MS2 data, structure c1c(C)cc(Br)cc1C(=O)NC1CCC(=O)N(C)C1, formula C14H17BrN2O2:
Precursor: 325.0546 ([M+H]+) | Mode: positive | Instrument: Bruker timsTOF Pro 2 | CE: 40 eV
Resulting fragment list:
71.0503/25 C4H7O+
89.0392/25 C7H5+
90.0472/50 C7H6+
99.0447/32
112.0762/31 C6H10NO+
168.9649/611 C7H6Br+
195.9762/26 C8H7BrN+
196.9600/999 C8H6BrO+
294.0137/26 C13H13BrNO2+
